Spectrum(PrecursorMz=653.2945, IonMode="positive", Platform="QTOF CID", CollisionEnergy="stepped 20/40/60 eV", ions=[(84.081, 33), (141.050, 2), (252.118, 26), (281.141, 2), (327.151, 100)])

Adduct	[2M+H]+
Formula	C16H20F2N2O3
Smiles	CC1(NCC(=O)O)CCN(C(=O)CCc2cc(F)ccc2F)C1
